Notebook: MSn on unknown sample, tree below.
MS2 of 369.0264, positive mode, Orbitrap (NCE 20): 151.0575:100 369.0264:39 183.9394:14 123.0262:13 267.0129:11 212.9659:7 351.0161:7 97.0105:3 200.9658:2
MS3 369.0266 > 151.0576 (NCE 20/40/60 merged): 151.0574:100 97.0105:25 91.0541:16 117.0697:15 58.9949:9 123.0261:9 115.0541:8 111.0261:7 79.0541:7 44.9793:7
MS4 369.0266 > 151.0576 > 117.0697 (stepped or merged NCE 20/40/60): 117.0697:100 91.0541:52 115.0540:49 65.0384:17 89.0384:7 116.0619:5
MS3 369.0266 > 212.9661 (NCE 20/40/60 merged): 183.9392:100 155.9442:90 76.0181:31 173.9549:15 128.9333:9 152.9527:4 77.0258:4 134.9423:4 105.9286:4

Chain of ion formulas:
C15H18BrN2O2S+ -(C6H7BrN2O2)-> C9H11S+ -(H2S)-> C9H9+
C15H18BrN2O2S+ -(C8H12OS)-> C7H6BrN2O+
adduct	[M+H]+
formula	C15H17BrN2O2S
smiles	O=C(NCCC(CCO)c1cccs1)c1cncc(Br)c1
